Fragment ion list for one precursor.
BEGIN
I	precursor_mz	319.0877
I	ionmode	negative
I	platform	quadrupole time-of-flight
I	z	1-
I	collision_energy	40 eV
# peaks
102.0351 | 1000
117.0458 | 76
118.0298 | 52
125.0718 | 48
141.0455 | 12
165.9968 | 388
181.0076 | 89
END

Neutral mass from [M-H]-: 319.0877 + 1.0073 = 320.0950 Da.
For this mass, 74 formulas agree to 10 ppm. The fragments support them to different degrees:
C11H17FN4O4S -1.5 ppm, 99%
C14H16N4O3S +2.1 ppm, 100%
C12H21N2O4PS -3.1 ppm, 99%
C10H15F2N6O2P -3.9 ppm, 100%
Rather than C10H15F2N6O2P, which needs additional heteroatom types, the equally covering C14H16N4O3S is selected (+2.1 ppm, RDBE 9).
How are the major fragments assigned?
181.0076 C7H5N2O2S-, loss of C7H10N2O
165.9968 C7H4NO2S-, loss of C7H11N3O
125.0718 C6H9N2O-, loss of C8H6N2O2S
102.0351 C7H4N-, loss of C7H11N3O3S
Identified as N(Cc1coc(CN(C)C)n1)S(=O)(=O)c1cccc(C#N)c1 (molecular formula C14H16N4O3S).
